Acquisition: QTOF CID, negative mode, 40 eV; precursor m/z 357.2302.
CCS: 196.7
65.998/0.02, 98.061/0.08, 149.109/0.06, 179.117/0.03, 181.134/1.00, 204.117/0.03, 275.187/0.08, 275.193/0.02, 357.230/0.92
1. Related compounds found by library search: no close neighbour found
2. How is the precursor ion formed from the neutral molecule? [M-H]-
3. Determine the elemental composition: C20H30N4O2
4. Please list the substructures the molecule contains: amide, piperidine, pyrazole
5. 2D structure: N(C(=O)C1CC1C)C1CCN(C(=O)c2c[nH]nc2C2CCCCC2)CC1
